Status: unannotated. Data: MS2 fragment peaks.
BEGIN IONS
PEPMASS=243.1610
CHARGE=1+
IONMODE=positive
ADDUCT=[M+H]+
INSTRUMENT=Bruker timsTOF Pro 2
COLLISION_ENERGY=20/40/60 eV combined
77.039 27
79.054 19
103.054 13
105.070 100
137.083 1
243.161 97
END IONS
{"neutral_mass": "242.1531", "precursor_ion": "C14H19N4+", "formula": "C14H18N4", "smiles": "Cc1cccc(CNc2nnc3n2CCCC3)c1", "name": "N-[(3-methylphenyl)methyl]-5H,6H,7H,8H-[1,2,4]triazolo[4,3-a]pyridin-3-amine"}
